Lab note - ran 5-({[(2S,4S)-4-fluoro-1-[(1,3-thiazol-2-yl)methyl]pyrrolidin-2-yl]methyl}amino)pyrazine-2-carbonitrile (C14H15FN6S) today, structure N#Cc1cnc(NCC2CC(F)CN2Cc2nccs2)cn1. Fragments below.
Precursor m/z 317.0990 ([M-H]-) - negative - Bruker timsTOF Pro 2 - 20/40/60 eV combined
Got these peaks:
mz[317.099] = 51.9
mz[297.093] = 100.0
mz[132.044] = 46.3
mz[119.037] = 10.4
